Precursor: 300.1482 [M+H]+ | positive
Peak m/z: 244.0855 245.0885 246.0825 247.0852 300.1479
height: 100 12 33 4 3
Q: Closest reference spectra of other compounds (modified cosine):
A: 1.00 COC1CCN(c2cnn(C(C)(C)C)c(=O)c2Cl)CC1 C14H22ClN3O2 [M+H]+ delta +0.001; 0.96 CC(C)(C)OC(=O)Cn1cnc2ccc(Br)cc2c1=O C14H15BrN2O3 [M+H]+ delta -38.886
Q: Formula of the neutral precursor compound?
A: C14H22ClN3O2
Q: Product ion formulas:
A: 244.0855 C10H15ClN3O2+
Q: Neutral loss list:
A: C4H8 (butene) to 244.0855
Q: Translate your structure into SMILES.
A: CC(C)(C)n1ncc(N2CCCC(CO)C2)c(Cl)c1=O
Q: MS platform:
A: Bruker timsTOF Pro 2
Q: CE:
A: 20 eV
Q: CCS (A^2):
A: 168.7
